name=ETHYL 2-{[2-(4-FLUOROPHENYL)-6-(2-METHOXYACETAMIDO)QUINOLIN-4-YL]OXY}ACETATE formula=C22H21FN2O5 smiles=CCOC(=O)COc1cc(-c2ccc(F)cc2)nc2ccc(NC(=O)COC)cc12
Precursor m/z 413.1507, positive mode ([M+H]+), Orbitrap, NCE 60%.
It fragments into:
239.074	22	C15H10FNO+
266.085	23	C16H11FN2O+
267.093	100	C16H12FN2O+
295.088	42	C17H12FN2O2+
311.083	21	C17H12FN2O3+
325.098	61	C18H14FN2O3+
327.114	57	C18H16FN2O3+
385.119	24	C20H18FN2O5+
